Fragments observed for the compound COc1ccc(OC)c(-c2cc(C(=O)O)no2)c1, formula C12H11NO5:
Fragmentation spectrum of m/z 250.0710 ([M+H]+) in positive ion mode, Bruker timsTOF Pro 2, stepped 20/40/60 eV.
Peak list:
tall:
232.0616
medium:
136.0525 / 204.0667 / 89.0392 / 116.0499 / 146.0606 / 91.0547 / 108.0576 / 176.0717 / 161.0479 / 250.0716 / 165.0556 / 173.0484 / 163.0634 / 103.0418 / 77.0387
Ion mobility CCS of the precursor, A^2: 153.9
